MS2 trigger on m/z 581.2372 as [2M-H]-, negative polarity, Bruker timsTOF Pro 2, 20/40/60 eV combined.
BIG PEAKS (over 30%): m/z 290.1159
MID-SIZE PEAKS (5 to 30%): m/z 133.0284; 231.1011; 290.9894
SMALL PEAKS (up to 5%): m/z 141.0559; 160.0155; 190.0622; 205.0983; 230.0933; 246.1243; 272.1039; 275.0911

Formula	C14H17N3O4
Fragments	290.1159 C14H16N3O4-, 246.1243 C13H16N3O2-, 190.0622 C9H8N3O2-, 160.0155 C7H2N3O2-
Groups	carboxylic acid, amide, pyridine
Smiles	Cc1noc2ncc(NC(=O)CC(C)(C)CC(=O)O)cc12
